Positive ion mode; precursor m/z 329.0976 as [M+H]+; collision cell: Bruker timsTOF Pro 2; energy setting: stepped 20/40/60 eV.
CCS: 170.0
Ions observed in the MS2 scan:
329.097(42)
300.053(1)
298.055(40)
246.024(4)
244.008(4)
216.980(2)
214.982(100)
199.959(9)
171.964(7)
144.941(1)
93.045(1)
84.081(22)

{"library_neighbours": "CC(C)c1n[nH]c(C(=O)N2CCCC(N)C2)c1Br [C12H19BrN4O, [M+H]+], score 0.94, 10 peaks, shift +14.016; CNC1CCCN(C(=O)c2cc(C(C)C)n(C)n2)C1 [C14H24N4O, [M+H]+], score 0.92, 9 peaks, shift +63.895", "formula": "C13H21BrN4O", "fragments": "298.055 C12H17BrN3O+; 214.982 C7H8BrN2O+; 84.081 C5H10N+", "diagnostic_ions": "84.081 = tetrahydropyridinium (piperidine type)", "smiles": "CNC1CCCN(C(=O)c2[nH]nc(C(C)C)c2Br)C1", "name": "1-[4-bromo-3-(propan-2-yl)-1H-pyrazole-5-carbonyl]-N-methylpiperidin-3-amine"}
